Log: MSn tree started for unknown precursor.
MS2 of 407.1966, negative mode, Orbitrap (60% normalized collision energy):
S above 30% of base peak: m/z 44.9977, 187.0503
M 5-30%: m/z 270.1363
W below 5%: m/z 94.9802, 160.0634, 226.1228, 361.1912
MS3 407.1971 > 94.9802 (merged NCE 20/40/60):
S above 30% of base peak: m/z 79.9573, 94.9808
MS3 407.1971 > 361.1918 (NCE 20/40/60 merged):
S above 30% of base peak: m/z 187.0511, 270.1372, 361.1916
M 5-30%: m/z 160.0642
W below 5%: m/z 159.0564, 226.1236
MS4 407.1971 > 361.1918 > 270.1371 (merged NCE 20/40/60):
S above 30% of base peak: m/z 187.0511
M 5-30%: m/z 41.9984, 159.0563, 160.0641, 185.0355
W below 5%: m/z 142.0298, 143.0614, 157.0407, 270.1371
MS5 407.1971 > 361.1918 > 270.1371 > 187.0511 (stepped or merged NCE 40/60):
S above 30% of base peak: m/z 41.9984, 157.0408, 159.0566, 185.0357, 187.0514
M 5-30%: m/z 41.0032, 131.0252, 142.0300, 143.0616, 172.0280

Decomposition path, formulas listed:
C24H27N2O4- -(CH2O2)-> C23H25N2O2- -(C7H7)-> C16H18N2O2- -(C6H11)-> C10H7N2O2-
Q: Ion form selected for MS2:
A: [M+HCOO]-
Q: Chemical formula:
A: C23H26N2O2
Q: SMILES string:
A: O=C(Nc1ccc2c(c1)CCC(=O)N2Cc1ccccc1)C1CCCCC1
Q: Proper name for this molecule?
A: N-(1-benzyl-2-oxo-1,2,3,4-tetrahydroquinolin-6-yl)cyclohexanecarboxamide
